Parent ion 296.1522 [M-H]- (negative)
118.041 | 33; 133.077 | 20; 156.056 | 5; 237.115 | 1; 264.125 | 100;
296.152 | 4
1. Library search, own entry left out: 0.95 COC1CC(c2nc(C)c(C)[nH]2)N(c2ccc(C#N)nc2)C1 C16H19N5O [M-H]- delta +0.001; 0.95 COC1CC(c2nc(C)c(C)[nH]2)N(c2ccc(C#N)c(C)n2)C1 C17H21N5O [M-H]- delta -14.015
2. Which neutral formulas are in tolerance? C16H19N5O (+1.7 ppm), C13H20FN5O2 (-2.1 ppm), C8H23N7O3S (+3.9 ppm), C15H23NO5 (+6.2 ppm), C9H24N5O4P (+9.7 ppm); 20 CHNOPSFCl formulas within 10 ppm
3. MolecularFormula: C16H19N5O
4. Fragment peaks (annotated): 264.125 C15H14N5-, 156.056 C9H6N3-, 133.077 C8H9N2-, 118.041 C6H4N3-
5. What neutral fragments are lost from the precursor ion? CH4O (methanol) to 264.125
6. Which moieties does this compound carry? methoxy, nitrile, pyridine, pyrrolidine, imidazole
7. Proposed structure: COC1CC(c2nc(C)c(C)[nH]2)N(c2ccc(C#N)cn2)C1
8. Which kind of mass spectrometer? Bruker timsTOF Pro 2
9. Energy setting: 20 eV
10. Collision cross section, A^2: 175.4
